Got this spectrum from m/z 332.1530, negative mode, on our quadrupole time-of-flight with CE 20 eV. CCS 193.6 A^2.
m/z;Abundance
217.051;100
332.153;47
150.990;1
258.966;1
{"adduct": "[M-H]-", "formula": "C16H20FN5O2", "smiles": "c1(F)ccc(-c2n[nH]c(CNC(=O)N3CCOC(C)(C)C3)n2)cc1"}
